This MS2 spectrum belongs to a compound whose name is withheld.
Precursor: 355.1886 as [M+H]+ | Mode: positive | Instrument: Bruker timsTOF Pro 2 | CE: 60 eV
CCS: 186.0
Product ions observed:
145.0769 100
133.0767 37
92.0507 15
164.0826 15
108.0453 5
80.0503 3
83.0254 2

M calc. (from [M+H]+): 355.1886 - 1.0073 = 354.1813 Da
Of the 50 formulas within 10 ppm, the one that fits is C18H22N6O2 (+2.5 ppm, RDBE 11).
Peak-by-peak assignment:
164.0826 C8H10N3O+, loss of C10H13N3O
145.0769 C9H9N2+, loss of C9H14N4O2
133.0767 C8H9N2+, loss of C10H14N4O2
108.0453 C6H6NO+, loss of C12H17N5O
92.0507 C6H6N+, loss of C12H17N5O2
Conclusion: N-[3-(3-methyl-1,2,4-oxadiazol-5-yl)-1-({6-methylimidazo[1,2-a]pyridin-3-yl}methyl)pyrrolidin-3-yl]acetamide, C18H22N6O2, CC(=O)NC1(c2nc(C)no2)CCN(Cc2cnc3ccc(C)cn23)C1.
